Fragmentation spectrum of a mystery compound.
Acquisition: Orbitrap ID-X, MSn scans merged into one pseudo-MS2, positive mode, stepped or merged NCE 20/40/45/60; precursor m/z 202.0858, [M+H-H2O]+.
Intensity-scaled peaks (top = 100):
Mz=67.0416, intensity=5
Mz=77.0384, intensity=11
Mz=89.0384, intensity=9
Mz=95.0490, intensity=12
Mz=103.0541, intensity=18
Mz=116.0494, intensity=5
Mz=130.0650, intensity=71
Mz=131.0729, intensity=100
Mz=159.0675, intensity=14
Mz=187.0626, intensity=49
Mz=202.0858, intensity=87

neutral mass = 219.0895
precursor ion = C12H12NO2+
fragments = 187.0626 C11H9NO2+; 159.0675 C10H9NO+; 131.0729 C9H9N+; 130.0650 C9H8N+; 77.0384 C6H5+
neutral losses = CH3 (a methyl radical) to 187.0626
diagnostic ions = 130.0650 = indolylmethyl (quinolinium), 77.0384 = phenyl
formula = C12H13NO3
rdbe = 7
groups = carboxylic acid, methoxy, benzene ring, indole
smiles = COc1ccc2c(c1)c(C(=O)O)c(C)n2C
name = 5-Methoxy-1,2-dimethyl-1H-indole-3-carboxylic acid
